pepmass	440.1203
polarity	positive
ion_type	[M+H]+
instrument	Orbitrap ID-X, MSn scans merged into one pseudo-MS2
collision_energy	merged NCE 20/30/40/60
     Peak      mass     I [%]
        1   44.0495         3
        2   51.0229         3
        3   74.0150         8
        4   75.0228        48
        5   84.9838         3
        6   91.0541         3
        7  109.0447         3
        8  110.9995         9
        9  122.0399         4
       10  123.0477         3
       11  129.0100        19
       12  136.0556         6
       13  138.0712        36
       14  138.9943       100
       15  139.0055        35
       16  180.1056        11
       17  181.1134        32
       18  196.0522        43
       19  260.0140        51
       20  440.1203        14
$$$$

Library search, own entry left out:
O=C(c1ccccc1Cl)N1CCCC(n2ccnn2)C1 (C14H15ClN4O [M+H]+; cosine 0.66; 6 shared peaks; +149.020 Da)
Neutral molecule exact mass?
439.1133
Formula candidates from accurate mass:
C16H22ClN9S2 (+0.5 ppm), C20H23ClFN3O3S (-0.6 ppm), C18H22N3O8P (-3.3 ppm); 123 CHNOPSFCl formulas within 5 ppm
Empirical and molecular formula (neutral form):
C20H23ClFN3O3S
Product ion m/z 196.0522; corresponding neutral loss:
C10H13FN2O2S
Structure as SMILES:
O=C(NCCCS(=O)(=O)N1CCN(c2ccc(F)cc2)CC1)c1ccc(Cl)cc1
